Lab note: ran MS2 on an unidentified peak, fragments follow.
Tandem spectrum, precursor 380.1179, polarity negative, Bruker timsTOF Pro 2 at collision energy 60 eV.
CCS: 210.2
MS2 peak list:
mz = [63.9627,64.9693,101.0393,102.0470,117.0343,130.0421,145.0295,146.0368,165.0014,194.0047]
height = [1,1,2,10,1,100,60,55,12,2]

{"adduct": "[M-H]-", "formula": "C18H23NO6S", "smiles": "COC1CCC(N(C)S(=O)(=O)c2ccc3oc(C(=O)O)c(C)c3c2)CC1", "name": "5-[(4-methoxycyclohexyl)(methyl)sulfamoyl]-3-methyl-1-benzofuran-2-carboxylic acid"}
